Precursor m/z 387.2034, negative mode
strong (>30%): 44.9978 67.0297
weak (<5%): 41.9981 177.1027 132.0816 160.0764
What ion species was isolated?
[M+HCOO]-
Anyone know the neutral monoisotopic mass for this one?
342.2056
Elemental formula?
C19H26N4O2
Assign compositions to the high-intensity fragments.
177.1027 C10H13N2O-, 67.0297 C3H3N2-, 41.9981 CNO-
Q: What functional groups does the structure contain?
amide; alcohol; pyridine; pyrazole
Resolved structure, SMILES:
Cc1cc(CCC(=O)NC2CC(Cn3cccn3)CC2O)cc(C)n1
Name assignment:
rac-3-(2,6-dimethylpyridin-4-yl)-N-[(1R,2R)-2-hydroxy-4-[(1H-pyrazol-1-yl)methyl]cyclopentyl]propanamide
Which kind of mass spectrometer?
Orbitrap ID-X
Which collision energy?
60% (normalized)
